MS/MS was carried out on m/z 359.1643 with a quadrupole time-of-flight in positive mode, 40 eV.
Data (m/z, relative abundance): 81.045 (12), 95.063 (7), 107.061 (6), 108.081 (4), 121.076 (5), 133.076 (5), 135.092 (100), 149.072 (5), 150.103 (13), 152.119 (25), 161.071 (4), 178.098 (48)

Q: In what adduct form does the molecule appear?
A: [M+H]+
Q: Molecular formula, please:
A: C19H23ClN4O
Q: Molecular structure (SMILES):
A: O=C(NC1CC(c2ccc(Cl)cc2)C1)N1CCC(c2ccn[nH]2)CC1
